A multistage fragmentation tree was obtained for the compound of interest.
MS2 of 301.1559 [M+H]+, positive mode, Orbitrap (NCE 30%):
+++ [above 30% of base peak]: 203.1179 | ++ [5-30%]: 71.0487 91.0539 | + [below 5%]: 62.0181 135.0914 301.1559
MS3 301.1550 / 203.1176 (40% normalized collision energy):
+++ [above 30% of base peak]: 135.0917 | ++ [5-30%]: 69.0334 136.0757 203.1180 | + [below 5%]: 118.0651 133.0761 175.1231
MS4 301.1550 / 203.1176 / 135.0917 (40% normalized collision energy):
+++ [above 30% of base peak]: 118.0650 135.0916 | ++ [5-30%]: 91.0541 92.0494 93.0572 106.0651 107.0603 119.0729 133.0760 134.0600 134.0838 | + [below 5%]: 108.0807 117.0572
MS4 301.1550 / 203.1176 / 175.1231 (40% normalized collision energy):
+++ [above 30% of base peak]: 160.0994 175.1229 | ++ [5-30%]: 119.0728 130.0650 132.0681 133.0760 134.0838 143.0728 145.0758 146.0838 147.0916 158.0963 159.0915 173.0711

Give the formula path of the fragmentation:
C17H21N2O3+, minus C5H6O2 gives C12H15N2O+, minus C4H4O gives C8H11N2+
C17H21N2O3+, minus C5H6O2 gives C12H15N2O+, minus CO gives C11H15N2+
- Formula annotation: C17H20N2O3
- Structure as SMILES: C(=O)(Nc1ccc2c(c1)N(C(=O)C1CCCO1)CC2)C1CC1
